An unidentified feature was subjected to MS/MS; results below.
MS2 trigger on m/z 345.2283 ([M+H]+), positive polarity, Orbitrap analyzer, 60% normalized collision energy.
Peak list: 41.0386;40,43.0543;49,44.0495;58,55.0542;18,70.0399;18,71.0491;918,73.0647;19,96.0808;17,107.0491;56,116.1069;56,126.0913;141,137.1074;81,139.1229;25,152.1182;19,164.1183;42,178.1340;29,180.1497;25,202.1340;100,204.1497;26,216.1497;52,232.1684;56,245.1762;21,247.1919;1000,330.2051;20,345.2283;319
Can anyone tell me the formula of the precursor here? C19H29N4O2+
Suggest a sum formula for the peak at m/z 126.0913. C7H12NO+
The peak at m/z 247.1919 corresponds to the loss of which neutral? C5H6O2
Which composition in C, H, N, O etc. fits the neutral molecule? C19H28N4O2
Ring/double-bond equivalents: 8
Annotated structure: C(C)(C)(C)c1ccc(N2CC3CN(C(=O)C4CCCO4)CC3C2)nn1
